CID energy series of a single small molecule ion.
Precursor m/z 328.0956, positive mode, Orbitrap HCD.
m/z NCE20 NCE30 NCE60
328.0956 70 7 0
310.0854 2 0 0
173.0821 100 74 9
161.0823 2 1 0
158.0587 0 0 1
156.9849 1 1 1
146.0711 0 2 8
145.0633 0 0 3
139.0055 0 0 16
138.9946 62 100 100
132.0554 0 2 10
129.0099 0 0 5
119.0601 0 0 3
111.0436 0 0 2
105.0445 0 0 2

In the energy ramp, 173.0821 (C9H9N4+) starts as the base peak and 138.9946 (C7H4ClO+) ends as it.
In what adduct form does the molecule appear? [M+H]+
Major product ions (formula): 173.0821 C9H9N4+; 138.9946 C7H4ClO+
Determine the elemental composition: C16H14ClN5O
Please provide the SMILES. Cn1cc(-c2nccnc2CNC(=O)c2ccccc2Cl)cn1
